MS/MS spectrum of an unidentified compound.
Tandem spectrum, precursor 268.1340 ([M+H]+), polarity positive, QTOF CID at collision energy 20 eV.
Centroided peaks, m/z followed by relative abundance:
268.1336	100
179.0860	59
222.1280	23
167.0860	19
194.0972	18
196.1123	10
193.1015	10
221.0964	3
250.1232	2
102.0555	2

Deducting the [M+H]+ adduct from the precursor gives 268.1340 - 1.0073 = 267.1267 Da.
10 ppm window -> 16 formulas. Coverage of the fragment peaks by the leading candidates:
C8H19FN5O2P +2.6 ppm, 100%
C17H17NO2 +3.0 ppm, 100%
C7H15F2N7O2 +4.5 ppm, 100%
C9H21N3O4S +5.4 ppm, 87%
Result: C17H17NO2 (+3.0 ppm, RDBE 10). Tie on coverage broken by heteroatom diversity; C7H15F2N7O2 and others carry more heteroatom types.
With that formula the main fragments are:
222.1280 C16H16N+, loss of CH2O2
196.1123 C14H14N+, loss of C3H4O2
194.0972 C14H12N+, loss of C3H6O2
179.0860 C14H11+, loss of C3H7NO2
167.0860 C13H11+, loss of C4H7NO2
Annotated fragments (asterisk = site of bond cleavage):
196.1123 *N1Cc2ccccc2-c2ccccc2C1
194.0972 *N1Cc2ccccc2-c2ccccc2C1
179.0860 *Cc1ccccc1-c1ccccc1C*
Compound: CC(O)C(=O)N1Cc2ccccc2-c2ccccc2C1; Formula: C17H17NO2
